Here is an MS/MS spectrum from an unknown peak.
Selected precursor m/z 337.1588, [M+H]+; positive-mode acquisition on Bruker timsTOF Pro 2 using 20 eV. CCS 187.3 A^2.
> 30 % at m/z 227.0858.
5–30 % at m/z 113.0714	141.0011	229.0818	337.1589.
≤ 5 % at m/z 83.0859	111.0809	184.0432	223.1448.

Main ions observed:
227.0858 C10H15N2O2S+; 141.0011 C6H5O2S+; 113.0714 C5H9N2O+; 83.0859 C6H11+
Propose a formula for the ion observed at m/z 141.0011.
C6H5O2S+
Identify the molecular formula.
C17H24N2O3S
Groups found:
amide; thioether; piperazine; furan
Connectivity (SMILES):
CSc1ccc(C(=O)N2CCN(C(=O)CC3CCCC3)CC2)o1
